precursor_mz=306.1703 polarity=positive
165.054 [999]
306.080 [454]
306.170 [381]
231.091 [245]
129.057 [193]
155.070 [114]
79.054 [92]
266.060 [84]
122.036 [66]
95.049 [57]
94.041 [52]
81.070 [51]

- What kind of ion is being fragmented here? [M+H]+
- Neutral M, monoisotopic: 305.1627
- What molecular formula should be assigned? C17H23NO4
- What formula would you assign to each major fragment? 165.054 C9H9O3+; 129.057 C9H7N+; 122.036 C7H6O2+; 95.049 C6H7O+; 79.054 C6H7+
- Structural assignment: COc1ccc(C(=O)N2CCOC3CCCCC32)cc1OC
- Which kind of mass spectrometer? Orbitrap ID-X
- Which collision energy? merged NCE 20/45/60
